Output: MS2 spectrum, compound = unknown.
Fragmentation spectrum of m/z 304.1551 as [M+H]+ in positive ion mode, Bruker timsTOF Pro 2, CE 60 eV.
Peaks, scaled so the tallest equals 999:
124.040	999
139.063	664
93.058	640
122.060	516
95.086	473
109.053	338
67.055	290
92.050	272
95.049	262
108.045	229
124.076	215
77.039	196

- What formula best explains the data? C17H21NO4
- Structure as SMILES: COc1ccc(N2C(=O)CC3(CCCCC3)C2=O)c(OC)c1
- Substance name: 2-(2,4-dimethoxyphenyl)-2-azaspiro[4.5]decane-1,3-dione
